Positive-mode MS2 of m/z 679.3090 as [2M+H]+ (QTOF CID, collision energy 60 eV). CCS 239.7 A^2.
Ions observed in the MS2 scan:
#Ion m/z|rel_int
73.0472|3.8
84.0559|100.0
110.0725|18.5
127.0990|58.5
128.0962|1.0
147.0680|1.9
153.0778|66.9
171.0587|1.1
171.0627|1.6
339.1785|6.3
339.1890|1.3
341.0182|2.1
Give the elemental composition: C15H19F2N5O2. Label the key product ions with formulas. 127.0990 C5H11N4+, 84.0559 C3H6N3+. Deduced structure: n1cn(C)c(C(C)NC(=O)NCc2cccc(OCC(F)F)c2)n1.
